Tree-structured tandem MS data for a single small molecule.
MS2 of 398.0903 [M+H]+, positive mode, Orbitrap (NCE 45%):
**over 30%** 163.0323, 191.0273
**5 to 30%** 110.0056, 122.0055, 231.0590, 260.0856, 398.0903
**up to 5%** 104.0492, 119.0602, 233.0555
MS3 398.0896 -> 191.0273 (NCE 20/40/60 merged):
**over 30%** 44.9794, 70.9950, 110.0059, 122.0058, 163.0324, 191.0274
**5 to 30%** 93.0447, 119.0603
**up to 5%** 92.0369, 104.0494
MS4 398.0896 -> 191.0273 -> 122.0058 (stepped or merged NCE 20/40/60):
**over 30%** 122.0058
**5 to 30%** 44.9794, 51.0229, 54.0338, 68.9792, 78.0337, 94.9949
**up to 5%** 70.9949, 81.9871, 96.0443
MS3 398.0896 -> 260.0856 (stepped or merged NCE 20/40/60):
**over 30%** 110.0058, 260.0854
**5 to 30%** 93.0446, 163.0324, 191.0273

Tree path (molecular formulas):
C16H15F3N5O2S+ -(C7H8F3N3O)-> C9H7N2OS+
C16H15F3N5O2S+ -(C3HF3N2O)-> C13H14N3OS+
formula	C16H14F3N5O2S
smiles	Cc1nc(-n2cccc2)sc1C(=O)N1CCC(c2noc(C(F)(F)F)n2)C1
